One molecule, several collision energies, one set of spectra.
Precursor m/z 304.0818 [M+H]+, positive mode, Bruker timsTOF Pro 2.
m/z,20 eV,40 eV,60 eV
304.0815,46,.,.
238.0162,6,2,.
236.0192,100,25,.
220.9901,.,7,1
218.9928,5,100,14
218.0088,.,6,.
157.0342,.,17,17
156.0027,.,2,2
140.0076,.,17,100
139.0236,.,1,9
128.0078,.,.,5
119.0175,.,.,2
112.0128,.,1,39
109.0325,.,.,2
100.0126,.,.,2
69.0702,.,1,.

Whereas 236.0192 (C8H8F2NO3S+) is the most intense fragment under gentle conditions, 140.0076 (C7H2F2O+) prevails under harsh ones.
{"formula": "C13H15F2NO3S", "smiles": "CS(=O)(=O)c1ccc(F)c(C(=O)NC2CCCC2)c1F"}
